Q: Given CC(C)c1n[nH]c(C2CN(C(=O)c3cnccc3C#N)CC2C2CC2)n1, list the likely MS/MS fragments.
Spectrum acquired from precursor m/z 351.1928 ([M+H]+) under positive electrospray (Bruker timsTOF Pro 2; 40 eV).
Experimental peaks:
strong (>30%): 204.1503 192.1504 131.0248
medium (5-30%): 351.1935 240.1134 205.1495 191.1318 189.1268 188.1189 176.1193 162.1034 150.1039 138.1034 125.0956 112.0879 103.0299
